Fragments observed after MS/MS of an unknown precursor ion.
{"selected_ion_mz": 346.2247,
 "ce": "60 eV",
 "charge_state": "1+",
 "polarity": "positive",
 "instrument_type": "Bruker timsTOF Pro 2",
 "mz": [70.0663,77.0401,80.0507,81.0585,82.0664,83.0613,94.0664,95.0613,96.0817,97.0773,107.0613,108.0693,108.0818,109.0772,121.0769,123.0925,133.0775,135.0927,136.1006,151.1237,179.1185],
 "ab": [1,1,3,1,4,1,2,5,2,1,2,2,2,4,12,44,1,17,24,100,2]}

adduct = [M+H]+
formula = C18H27N5O2
smiles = CCc1nn(C)c(CC)c1CC(=O)NC1CCOC1c1cnn(C)c1
name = 2-(3,5-diethyl-1-methyl-1H-pyrazol-4-yl)-N-[(2R,3S)-2-(1-methyl-1H-pyrazol-4-yl)oxolan-3-yl]acetamide
